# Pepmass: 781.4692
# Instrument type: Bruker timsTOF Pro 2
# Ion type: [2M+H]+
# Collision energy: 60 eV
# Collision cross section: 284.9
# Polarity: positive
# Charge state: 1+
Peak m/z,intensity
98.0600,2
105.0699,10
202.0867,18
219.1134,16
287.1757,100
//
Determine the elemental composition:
C25H30N2O2
Elemental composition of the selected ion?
C50H61N4O4+
What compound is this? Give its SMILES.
CC(c1ccccc1)N(C(=O)c1ccc(CN2CCCC2=O)cc1)C1CCCC1
